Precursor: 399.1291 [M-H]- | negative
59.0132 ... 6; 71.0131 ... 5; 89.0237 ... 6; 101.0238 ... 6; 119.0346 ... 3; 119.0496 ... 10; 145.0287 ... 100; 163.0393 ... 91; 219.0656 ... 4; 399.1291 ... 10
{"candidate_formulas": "C18H24O10 (-1.4 ppm), C12H23ClF2N8OS (-2.1 ppm), C14H26ClF5N2OS (-2.7 ppm), C15H25FO11 (-4.3 ppm); 79 CHNOPSFCl formulas within 5 ppm", "formula": "C18H24O10", "fragments": "163.0393 C9H7O3-; 145.0287 C9H5O2-; 119.0496 C8H7O-", "name": "Regaloside H", "smiles": "OC1C(OCC(CO)OC(=O)C=Cc2ccc(O)cc2)OC(CO)C(O)C1O", "instrument": "Orbitrap ID-X", "collision_energy": "NCE 30%"}
